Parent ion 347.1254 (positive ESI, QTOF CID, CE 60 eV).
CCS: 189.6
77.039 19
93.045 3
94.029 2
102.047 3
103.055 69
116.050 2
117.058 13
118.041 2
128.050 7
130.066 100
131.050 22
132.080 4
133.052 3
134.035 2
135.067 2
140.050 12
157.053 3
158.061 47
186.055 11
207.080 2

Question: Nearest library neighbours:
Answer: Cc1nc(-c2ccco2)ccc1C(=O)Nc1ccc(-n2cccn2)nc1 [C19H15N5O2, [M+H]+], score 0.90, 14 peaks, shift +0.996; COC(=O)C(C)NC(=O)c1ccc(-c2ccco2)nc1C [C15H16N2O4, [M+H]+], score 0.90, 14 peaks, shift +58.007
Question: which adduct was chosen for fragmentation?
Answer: [M+H]+
Question: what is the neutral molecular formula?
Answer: C18H14N6O2
Question: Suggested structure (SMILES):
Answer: n1cnn(-c2ccc(NC(=O)c3ccc(-c4ccco4)nc3C)cn2)c1
Question: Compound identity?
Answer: 6-(furan-2-yl)-2-methyl-N-[6-(1H-1,2,4-triazol-1-yl)pyridin-3-yl]pyridine-3-carboxamide
